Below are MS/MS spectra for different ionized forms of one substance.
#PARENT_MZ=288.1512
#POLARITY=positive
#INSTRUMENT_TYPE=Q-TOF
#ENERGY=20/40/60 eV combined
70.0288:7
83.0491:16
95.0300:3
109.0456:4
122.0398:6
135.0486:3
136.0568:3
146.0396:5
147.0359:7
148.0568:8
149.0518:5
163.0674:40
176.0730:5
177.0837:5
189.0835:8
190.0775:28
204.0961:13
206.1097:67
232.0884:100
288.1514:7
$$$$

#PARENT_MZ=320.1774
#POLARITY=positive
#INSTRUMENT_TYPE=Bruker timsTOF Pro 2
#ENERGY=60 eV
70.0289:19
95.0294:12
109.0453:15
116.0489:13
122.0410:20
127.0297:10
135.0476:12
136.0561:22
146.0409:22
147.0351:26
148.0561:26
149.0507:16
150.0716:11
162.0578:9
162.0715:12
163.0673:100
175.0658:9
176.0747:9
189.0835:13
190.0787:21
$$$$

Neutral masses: 319.1701 from 288.1512 as [M+H-CH3OH]+; 319.1701 from 320.1774 as [M+H]+.
Anyone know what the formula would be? C17H22FN3O2. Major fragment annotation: from the [M+H]+ precursor, 163.0673 C9H8FN2+; 148.0561 C9H7FN+; 147.0351 C8H4FN2+; 146.0409 C9H5FN+; 136.0561 C8H7FN+. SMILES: COC(C)(C)CC(=O)N1CCN(c2cccc(F)c2C#N)CC1. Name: 2-fluoro-6-[4-(3-methoxy-3-methylbutanoyl)piperazin-1-yl]benzonitrile.
